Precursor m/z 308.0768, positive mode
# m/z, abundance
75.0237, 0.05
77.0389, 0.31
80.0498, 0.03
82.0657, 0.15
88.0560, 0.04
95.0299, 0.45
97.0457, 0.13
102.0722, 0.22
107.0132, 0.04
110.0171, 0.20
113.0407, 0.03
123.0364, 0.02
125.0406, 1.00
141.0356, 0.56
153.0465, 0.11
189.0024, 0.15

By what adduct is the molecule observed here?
[M+H]+
Which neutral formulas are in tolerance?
C9H10N9O2P (+0.1 ppm), C12H15F2NO4S (+1.8 ppm), C15H14FNO3S (+5.5 ppm), C11H13N7S2 (+7.0 ppm), C11H17NO7S (-9.9 ppm); 57 CHNOPSFCl formulas within 10 ppm
Candidate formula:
C12H15F2NO4S
State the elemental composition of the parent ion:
C12H16F2NO4S+
Annotate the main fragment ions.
102.0722 C5H9FN+; 82.0657 C5H8N+; 77.0389 C6H5+
Top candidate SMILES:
c1cc(S(=O)(=O)N2CC(F)CC2CO)cc(F)c1OC
MS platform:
Bruker timsTOF Pro 2
Which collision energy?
40 eV
CCS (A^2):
160.3
